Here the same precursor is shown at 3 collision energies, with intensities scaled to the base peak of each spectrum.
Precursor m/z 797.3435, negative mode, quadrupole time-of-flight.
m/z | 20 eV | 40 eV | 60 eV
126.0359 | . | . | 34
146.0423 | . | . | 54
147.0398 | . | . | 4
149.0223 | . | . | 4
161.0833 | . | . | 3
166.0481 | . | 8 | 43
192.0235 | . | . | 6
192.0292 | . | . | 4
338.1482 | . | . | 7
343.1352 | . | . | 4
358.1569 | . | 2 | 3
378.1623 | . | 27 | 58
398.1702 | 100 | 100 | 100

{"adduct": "[2M-H]-", "formula": "C19H24F3N3O3", "smiles": "COc1ccccc1N1CCC(CNC(=O)C2CCC(C(F)(F)F)NC2=O)C1", "name": "N-{[1-(2-methoxyphenyl)pyrrolidin-3-yl]methyl}-2-oxo-6-(trifluoromethyl)piperidine-3-carboxamide"}
